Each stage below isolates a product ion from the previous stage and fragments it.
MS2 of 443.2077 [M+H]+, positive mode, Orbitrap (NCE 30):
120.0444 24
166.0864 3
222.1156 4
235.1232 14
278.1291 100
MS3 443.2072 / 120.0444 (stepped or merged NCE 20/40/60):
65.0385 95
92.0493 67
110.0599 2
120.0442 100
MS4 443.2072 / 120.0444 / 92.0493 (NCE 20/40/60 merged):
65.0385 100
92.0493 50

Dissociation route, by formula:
C26H27N4O3+, minus C19H21N3O2 gives C7H6NO+, minus CO gives C6H6N+
So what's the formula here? C26H26N4O3
Structure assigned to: ETHYL 2-({[2-(1-METHYL-1H-INDOL-3-YL)-2-(PYRIDIN-3-YL)ETHYL]CARBAMOYL}AMINO)BENZOATE
Structural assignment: CCOC(=O)c1ccccc1NC(=O)NCC(c1cccnc1)c1cn(C)c2ccccc12
